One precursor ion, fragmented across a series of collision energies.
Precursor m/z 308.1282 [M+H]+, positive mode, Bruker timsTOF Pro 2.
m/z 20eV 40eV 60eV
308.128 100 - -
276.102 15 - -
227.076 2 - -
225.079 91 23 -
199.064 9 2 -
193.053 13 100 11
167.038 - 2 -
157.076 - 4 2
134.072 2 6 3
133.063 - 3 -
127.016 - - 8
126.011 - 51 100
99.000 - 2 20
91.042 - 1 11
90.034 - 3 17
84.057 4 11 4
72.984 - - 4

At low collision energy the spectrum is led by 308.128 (C14H19ClN5O+); at high energy, 126.011 (C6H5ClN+) takes over.
1. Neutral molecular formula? C14H18ClN5O
2. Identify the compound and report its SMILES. COC1CC(c2nc(C)n[nH]2)N(Cc2ccncc2Cl)C1
3. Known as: 3-chloro-4-{[(2S,4R)-4-methoxy-2-(3-methyl-1H-1,2,4-triazol-5-yl)pyrrolidin-1-yl]methyl}pyridine
